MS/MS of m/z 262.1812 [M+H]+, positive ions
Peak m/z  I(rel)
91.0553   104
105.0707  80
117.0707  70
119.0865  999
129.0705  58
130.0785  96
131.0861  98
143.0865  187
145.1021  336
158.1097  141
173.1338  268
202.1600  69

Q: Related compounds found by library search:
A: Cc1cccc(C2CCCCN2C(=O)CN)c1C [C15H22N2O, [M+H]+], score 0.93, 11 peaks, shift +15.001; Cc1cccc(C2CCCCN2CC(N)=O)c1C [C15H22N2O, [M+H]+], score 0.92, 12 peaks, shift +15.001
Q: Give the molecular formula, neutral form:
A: C16H23NO2
Q: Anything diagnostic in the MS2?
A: 91.0553 = benzyl/tropylium
Q: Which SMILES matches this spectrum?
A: Cc1cccc(C2CCCCN2CCC(=O)O)c1C
Q: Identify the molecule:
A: 3-[2-(2,3-dimethylphenyl)piperidin-1-yl]propanoic acid
Q: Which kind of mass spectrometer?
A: Bruker timsTOF Pro 2
Q: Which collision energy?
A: 40 eV
Q: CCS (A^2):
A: 160.4
